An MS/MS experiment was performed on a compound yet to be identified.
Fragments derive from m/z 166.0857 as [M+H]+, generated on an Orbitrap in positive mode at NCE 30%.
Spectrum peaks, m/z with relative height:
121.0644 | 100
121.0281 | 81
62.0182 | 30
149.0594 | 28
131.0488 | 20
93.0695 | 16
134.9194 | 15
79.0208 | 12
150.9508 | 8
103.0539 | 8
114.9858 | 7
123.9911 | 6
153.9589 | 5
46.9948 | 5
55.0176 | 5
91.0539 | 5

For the [M+H]+ case the neutral comes to 166.0857 - 1.0073 = 165.0784 Da.
Filtering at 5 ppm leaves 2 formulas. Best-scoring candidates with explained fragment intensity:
C4H12ClN5 +1.8 ppm, 0%
C9H11NO2 -3.4 ppm, 69%
Under C9H11NO2, m/z 121.0644 reads as C8H9O+; under C4H12ClN5 it has no valid formula.
The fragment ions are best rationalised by C9H11NO2 (delta -3.4 ppm, RDBE 5).
Proposed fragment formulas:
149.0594 C9H9O2+, loss of ammonia (H3N)
131.0488 C9H7O+, loss of H5NO
121.0644 C8H9O+, loss of formamide (or NH3 + CO) (CH3NO)
121.0281 C7H5O2+, loss of C2H7N
103.0539 C8H7+, loss of CH5NO2
93.0695 C7H9+, loss of C2H3NO2
91.0539 C7H7+, loss of C2H5NO2
The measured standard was 2-ETHOXYBENZAMIDE (C9H11NO2), SMILES CCOc1ccccc1C(N)=O.
